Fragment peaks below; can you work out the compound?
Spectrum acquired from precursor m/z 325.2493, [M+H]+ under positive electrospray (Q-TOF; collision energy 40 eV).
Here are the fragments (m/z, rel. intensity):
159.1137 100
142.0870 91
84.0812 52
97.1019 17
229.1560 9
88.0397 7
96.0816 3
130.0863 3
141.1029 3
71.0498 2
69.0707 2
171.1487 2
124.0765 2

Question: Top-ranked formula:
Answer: C18H32N2O3
Question: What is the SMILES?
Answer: CC(C)C(=O)NC1CCN(C(=O)COC2CCCCC2C)CC1
